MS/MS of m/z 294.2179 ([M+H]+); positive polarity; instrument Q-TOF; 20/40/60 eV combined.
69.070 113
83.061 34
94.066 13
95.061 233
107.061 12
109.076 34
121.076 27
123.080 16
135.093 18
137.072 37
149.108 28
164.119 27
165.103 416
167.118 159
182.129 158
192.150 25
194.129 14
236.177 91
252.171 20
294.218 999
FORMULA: C16H27N3O2
FRAGMENTS: 236.177 C13H22N3O+; 182.129 C9H16N3O+; 167.118 C9H15N2O+; 165.103 C9H13N2O+; 137.072 C7H9N2O+; 109.076 C6H9N2+; 95.061 C5H7N2+; 69.070 C5H9+
SMILES: CC1CC(NC2CCCOC2c2cnn(C)c2)CC(C)O1
